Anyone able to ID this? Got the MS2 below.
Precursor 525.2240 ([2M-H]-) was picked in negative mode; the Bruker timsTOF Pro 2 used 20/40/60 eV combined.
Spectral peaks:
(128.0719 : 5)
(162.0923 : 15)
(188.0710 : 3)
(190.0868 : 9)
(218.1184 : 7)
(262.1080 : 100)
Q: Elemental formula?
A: C14H17NO4
Q: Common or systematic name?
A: 3-{[(2-ethoxycyclopropyl)formamido]methyl}benzoic acid
Q: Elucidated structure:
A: C(C)OC1CC1C(=O)NCc1cccc(C(=O)O)c1
